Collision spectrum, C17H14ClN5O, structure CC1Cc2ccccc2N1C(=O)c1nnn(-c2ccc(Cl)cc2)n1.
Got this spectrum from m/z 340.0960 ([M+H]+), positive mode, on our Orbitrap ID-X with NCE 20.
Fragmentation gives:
# dominant
126.0103, 139.0056, 157.0761, 159.0916, 160.0757, 185.0711, 312.0908, 340.0946
